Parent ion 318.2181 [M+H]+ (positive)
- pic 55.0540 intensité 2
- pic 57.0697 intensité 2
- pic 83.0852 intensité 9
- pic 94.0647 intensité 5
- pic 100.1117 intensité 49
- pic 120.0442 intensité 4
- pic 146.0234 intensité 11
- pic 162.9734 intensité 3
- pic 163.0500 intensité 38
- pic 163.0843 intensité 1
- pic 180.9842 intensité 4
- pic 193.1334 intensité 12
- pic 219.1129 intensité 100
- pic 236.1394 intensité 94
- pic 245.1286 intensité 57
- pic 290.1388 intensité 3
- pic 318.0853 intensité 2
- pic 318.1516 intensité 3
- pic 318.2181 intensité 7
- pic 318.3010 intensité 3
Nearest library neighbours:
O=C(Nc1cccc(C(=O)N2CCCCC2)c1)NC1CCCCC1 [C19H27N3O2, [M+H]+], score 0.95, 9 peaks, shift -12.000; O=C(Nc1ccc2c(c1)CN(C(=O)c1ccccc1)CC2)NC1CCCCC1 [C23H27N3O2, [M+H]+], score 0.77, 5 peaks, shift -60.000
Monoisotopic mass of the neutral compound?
317.2103
What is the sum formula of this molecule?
C18H27N3O2
Inferred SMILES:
CCCCNC(=O)c1cccc(NC(=O)NC2CCCCC2)c1
MS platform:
Orbitrap ID-X
Which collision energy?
NCE 30%
